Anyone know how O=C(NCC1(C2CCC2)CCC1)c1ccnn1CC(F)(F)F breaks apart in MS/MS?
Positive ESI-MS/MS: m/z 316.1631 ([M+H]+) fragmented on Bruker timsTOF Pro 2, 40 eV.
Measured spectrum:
174.0479 100 C6H6F2N3O+
131.0421 95
151.0483 94 C5H6F3N2+
194.0545 45 C6H7F3N3O+
157.0215 38 C6H3F2N2O+
260.1015 38 C11H13F3N3O+
316.1642 25 C15H21F3N3O+
288.1330 24 C13H17F3N3O+
81.0702 22 C6H9+
81.0452 18 C4H5N2+
127.0308 15
104.0309 10
